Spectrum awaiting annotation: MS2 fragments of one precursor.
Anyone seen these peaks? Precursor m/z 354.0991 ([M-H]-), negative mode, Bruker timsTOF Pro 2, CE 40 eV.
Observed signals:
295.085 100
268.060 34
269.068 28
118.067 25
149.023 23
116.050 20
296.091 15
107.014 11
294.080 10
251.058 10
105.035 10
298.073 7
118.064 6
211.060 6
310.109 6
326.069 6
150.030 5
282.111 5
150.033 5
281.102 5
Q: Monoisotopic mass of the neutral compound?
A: 355.1056
Q: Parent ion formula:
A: C19H16NO6-
Q: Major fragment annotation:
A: 295.085 C17H13NO4-; 269.068 C15H11NO4-; 268.060 C15H10NO4-; 149.023 C8H5O3-; 118.067 C8H8N-
Q: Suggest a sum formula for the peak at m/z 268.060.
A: C15H10NO4-
Q: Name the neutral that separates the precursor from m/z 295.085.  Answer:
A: C2H3O2
Q: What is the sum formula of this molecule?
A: C19H17NO6
Q: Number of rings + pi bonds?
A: 12
Q: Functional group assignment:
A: carboxylic acid; amide; methoxy; benzene ring
Q: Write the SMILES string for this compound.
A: COc1cc(C(=O)N2CCc3cc(C(=O)O)ccc32)cc2c1OCCO2
